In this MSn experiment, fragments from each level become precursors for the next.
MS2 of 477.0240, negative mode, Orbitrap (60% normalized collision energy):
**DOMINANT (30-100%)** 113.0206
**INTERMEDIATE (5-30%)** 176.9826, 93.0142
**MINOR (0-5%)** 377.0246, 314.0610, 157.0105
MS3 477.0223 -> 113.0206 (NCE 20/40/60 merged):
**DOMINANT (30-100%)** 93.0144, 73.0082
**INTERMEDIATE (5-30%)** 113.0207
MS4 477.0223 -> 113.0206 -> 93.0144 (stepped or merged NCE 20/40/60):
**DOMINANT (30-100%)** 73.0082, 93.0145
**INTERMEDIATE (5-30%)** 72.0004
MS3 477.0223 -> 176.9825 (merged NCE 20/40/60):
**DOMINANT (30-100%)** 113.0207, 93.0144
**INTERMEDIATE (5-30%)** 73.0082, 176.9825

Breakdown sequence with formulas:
C20H12ClF2N4O4S- -(C14H9ClN4O4S)-> C6H3F2- -(FH)-> C6H2F-
C20H12ClF2N4O4S- -(C14H9ClN4O2)-> C6H3F2O2S-
- Which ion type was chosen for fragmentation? [M-H]-
- Which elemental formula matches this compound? C20H13ClF2N4O4S
- In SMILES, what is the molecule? COc1ncc(-c2ccc3ncc(Cl)c(=O)n3c2)cc1NS(=O)(=O)c1ccc(F)cc1F
- Compound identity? PI3K/mTOR Inhibitor-2
